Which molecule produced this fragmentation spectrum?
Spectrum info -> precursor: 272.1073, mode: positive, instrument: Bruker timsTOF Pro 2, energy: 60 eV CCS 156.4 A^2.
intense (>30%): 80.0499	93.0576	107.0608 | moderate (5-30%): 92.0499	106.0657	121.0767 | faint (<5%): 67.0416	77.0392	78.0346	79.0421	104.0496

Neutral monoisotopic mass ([M+H]+): 272.1073 - 1.0073 = 271.1000 Da
formula_candidates=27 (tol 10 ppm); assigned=C11H17N3O3S; error=+3.5 ppm; rdbe=5
Breaking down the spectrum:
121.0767 C7H9N2+, loss of C4H9NO3S
107.0608 C6H7N2+, loss of C5H11NO3S
106.0657 C7H8N+, loss of C4H10N2O3S
93.0576 C6H7N+, loss of C5H11N2O3S
92.0499 C6H6N+, loss of C5H12N2O3S
80.0499 C5H6N+, loss of C6H12N2O3S
79.0421 C5H5N+, loss of C6H13N2O3S
Everything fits c1cc(CN(C)C(=O)CN(C)S(C)(=O)=O)ccn1, a C11H17N3O3S molecule.
